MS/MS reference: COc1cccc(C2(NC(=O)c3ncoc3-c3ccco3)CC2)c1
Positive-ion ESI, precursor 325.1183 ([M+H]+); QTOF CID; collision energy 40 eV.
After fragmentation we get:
(106.0296, 100) C6H4NO+
(162.0195, 74) C8H4NO3+
(134.0243, 15) C7H4NO2+
(91.0550, 12) C7H7+
(78.0343, 8)
(115.0551, 4) C9H7+
(132.0579, 4) C9H8O+
(147.0813, 4) C10H11O+
(117.0707, 3) C9H9+
(95.0136, 3)
(107.0501, 2) C7H7O+
Collision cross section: 175.5
